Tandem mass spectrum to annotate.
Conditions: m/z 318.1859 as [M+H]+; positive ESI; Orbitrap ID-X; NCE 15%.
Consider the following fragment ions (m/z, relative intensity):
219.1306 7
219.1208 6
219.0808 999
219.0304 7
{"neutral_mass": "317.1780", "precursor_ion": "C22H24NO+", "fragments": "219.0808 C16H11O+", "formula": "C22H23NO", "rdbe": "12", "class": "Indanes / Indanones", "groups": "ketone, secondary amine, benzene ring", "smiles": "O=C1C(=Cc2ccccc2)C(NC2CCCCC2)c2ccccc21", "name": "(E/Z)-BCI"}
